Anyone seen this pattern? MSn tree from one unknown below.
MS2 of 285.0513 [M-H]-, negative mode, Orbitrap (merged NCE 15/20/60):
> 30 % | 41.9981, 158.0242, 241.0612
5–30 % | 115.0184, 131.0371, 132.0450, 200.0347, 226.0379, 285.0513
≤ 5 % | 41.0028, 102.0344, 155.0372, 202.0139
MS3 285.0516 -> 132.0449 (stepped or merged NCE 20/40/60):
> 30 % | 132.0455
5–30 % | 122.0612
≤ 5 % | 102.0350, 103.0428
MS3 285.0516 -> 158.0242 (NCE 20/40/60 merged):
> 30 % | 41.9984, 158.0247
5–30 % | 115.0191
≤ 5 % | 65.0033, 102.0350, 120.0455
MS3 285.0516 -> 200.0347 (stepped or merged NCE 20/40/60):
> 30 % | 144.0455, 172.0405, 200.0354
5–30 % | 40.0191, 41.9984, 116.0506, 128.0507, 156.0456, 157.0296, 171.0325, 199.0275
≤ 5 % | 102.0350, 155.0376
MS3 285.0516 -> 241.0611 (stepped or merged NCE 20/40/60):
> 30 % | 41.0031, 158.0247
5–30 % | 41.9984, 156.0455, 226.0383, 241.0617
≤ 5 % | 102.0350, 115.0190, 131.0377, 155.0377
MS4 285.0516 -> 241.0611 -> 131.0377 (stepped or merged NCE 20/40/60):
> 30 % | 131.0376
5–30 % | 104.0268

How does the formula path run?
C14H9N2O5- -(C6H3NO4)-> C8H6NO-
C14H9N2O5- -(C5H5NO3)-> C9H4NO2-
C14H9N2O5- -(CO2)-> C13H9N2O3- -(C5H4NO2)-> C8H5NO-
1. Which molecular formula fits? C14H10N2O5
2. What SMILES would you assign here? Cc1cc(C(=O)Nc2ccc3oc(C(=O)O)cc3c2)on1
